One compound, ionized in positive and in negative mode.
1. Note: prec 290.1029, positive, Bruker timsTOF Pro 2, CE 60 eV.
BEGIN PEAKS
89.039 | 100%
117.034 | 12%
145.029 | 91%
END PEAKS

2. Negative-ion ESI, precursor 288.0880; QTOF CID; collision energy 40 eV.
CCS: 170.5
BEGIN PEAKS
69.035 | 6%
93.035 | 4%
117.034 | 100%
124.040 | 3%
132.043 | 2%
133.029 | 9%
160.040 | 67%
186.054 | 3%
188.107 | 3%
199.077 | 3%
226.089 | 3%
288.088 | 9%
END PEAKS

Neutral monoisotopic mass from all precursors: 289.0956 from 290.1029 as [M+H]+, 289.0953 from 288.0880 as [M-H]-.
formula: C15H15NO5
fragments: from the [M+H]+ precursor, 145.029 C9H5O2+; 117.034 C8H5O+; 89.039 C7H5+
smiles: O=C(c1coc2ccccc12)N1CCC(O)(C(=O)O)CC1
